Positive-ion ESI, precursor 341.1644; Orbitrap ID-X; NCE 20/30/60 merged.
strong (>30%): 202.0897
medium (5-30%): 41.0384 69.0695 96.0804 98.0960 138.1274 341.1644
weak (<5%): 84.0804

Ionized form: [M+H]+
Precursor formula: C15H25N4O3S+
Main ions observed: 202.0897 C9H16NO2S+, 98.0960 C6H12N+, 96.0804 C6H10N+, 69.0695 C5H9+, 41.0384 C3H5+
Annotate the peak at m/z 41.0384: C3H5+
Chemical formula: C15H24N4O3S
Notes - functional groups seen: methoxy; aniline nitrogen; sulfonamide; piperidine
Give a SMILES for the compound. COc1nccnc1N(C)CC1CCN(S(=O)(=O)C2CC2)CC1
